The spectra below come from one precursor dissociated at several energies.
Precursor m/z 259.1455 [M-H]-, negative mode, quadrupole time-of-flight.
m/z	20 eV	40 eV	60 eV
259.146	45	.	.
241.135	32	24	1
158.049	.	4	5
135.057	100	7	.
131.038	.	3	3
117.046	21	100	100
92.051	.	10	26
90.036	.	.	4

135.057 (C7H7N2O-) is most intense at low collision energy but is overtaken by 117.046 (C7H5N2-) at high collision energy.
- Molecular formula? C15H20N2O2
- Candidate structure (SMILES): NC(=O)c1ccccc1NC(=O)CCC1CCCC1
- Name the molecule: 2-(3-cyclopentylpropanamido)benzamide
